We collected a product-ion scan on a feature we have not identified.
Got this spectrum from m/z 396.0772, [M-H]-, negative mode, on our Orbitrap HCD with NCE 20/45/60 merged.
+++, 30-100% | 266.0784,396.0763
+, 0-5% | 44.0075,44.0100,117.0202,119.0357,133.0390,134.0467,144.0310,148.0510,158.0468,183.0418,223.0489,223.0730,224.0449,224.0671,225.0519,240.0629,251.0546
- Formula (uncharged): C18H13ClFN7O
- Please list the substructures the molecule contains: lactam; benzene ring; imidazole; pyrazole; pyrimidine; aryl fluoride; aryl chloride
- SMILES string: Cc1nn(-c2ncnc3nc[nH]c23)c2c1C(c1ccc(F)cc1Cl)CC(=O)N2
- Identified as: TM-N1324
